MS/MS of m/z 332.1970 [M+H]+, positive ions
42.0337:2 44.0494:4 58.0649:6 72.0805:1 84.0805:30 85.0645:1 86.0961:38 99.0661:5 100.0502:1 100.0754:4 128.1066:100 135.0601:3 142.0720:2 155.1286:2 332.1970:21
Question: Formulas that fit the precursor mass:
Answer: C18H25N3O3 (+0.4 ppm), C13H26ClN7O (+3.0 ppm), C13H25F4N3O2 (+4.3 ppm); 13 CHNOPSFCl formulas within 5 ppm
Question: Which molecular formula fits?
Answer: C18H25N3O3
Question: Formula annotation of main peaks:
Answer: 128.1066 C7H14NO+, 100.0754 C5H10NO+, 86.0961 C5H12N+, 84.0805 C5H10N+, 58.0649 C3H8N+, 44.0494 C2H6N+
Question: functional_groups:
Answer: amide, lactam, tertiary amine, benzene ring
Question: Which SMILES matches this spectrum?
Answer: c1cccc(NC(=O)CN2CCCOC(C)C2)c1N1CCCC1=O
Question: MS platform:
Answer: Orbitrap ID-X
Question: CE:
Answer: stepped or merged NCE 20/30/60
